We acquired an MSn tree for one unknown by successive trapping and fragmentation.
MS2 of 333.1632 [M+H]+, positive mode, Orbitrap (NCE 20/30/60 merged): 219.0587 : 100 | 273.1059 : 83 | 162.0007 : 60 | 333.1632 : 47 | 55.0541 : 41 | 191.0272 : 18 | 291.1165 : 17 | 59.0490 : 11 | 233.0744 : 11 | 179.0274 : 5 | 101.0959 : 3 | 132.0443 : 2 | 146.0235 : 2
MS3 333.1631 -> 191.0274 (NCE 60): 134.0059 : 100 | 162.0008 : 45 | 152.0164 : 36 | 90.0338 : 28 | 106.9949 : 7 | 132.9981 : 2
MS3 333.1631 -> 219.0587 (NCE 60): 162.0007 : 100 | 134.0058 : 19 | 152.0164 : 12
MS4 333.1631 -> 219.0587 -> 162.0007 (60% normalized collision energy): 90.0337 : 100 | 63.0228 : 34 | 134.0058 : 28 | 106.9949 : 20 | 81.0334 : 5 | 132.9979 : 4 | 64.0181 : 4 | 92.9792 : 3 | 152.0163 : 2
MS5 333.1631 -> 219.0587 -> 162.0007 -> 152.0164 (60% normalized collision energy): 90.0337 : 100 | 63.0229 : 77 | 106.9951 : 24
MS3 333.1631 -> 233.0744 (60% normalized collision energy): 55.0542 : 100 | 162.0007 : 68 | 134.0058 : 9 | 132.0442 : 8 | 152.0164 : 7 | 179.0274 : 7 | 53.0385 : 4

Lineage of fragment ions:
C18H25N2O2S+ -(C9H18O)-> C9H7N2OS+
C18H25N2O2S+ -(C7H14O)-> C11H11N2OS+ -(C3H7N)-> C8H4NOS+
C18H25N2O2S+ -(C6H12O)-> C12H13N2OS+
{"formula": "C18H24N2O2S", "smiles": "CC(C)OCCCn1c(SCC2CC2)nc2ccccc2c1=O"}
